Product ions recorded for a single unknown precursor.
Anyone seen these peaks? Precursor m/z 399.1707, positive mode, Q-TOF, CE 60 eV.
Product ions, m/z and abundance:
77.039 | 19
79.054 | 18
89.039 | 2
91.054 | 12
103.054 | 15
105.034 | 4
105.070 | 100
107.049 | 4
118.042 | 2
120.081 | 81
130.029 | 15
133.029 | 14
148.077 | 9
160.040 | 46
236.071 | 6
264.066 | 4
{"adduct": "[M+H]+", "formula": "C25H22N2O3", "smiles": "CC(c1ccccc1)N(C)C(=O)c1ccc(CN2C(=O)c3ccccc3C2=O)cc1"}
